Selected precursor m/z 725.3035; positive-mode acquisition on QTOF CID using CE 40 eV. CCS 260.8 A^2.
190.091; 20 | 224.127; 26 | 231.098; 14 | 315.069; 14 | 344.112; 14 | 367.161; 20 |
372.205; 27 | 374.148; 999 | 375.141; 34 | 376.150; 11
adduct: [2M+Na]+
formula: C20H21N3O3
groups: amide, methoxy, benzene ring, pyrrolidine, imidazole
smiles: COC1CC(c2ncc[nH]2)N(C(=O)COc2ccc3ccccc3c2)C1
